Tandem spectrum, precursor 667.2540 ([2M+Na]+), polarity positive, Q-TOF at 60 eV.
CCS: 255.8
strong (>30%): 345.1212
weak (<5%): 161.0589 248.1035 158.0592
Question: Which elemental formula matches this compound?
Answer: C19H18N2O3
Question: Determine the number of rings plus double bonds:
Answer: 12
Question: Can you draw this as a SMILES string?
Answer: c1ccccc1-c1cnc(CNC(=O)C(OC)c2ccccc2)o1
